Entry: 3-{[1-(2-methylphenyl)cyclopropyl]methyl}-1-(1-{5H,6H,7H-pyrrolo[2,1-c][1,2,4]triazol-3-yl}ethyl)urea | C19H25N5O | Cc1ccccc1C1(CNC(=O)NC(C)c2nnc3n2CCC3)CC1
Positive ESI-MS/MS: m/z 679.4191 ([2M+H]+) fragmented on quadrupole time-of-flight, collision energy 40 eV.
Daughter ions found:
**INTENSE** 153.1140 / 340.2141
**MODERATE** 179.0937
**FAINT** 110.0714 / 136.0875
CCS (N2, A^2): 255.3
